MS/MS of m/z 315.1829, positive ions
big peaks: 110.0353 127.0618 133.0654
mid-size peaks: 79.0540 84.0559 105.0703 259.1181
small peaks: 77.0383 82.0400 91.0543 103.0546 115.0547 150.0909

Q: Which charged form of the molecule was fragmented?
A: [M+H]+
Q: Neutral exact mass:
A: 314.1743
Q: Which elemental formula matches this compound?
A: C17H22N4O2
Q: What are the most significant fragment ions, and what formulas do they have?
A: 259.1181 C13H15N4O2+, 133.0654 C9H9O+, 127.0618 C4H7N4O+, 115.0547 C9H7+, 110.0353 C4H4N3O+, 105.0703 C8H9+, 84.0559 C3H6N3+, 79.0540 C6H7+
Q: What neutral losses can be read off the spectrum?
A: C4H8 (butene) to 259.1181
Q: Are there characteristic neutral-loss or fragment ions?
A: 91.0543 = benzyl/tropylium; 77.0383 = phenyl
Q: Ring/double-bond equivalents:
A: 9
Q: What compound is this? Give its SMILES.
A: CC(C)(C)n1nccc1NC(=O)NC1c2ccccc2CC1O
Q: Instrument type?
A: Bruker timsTOF Pro 2
Q: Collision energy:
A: stepped 20/40/60 eV
Q: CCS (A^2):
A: 171.1
